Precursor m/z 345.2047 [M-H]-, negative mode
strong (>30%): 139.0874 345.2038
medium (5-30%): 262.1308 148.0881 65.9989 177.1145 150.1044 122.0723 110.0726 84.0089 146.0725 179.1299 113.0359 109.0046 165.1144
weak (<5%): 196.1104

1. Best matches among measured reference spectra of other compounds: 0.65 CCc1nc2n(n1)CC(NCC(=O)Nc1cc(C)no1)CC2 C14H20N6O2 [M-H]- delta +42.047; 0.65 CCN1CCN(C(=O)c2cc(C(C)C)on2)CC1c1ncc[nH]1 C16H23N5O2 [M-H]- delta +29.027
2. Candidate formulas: C17H26N6O2 (+0.7 ppm), C16H30F4O3 (-3.3 ppm), C16H30N2O6 (+4.6 ppm), C11H28F2N6O4 (-5.9 ppm); 26 CHNOPSFCl formulas within 10 ppm
3. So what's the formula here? C17H26N6O2
4. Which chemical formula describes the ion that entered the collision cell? C17H25N6O2-
5. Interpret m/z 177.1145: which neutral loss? C8H12N2O2
6. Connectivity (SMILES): CCc1nc2n(n1)CC(NCC(=O)Nc1cc(C(C)(C)C)no1)CC2
7. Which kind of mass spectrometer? Bruker timsTOF Pro 2
8. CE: 40 eV
9. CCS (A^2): 200.2
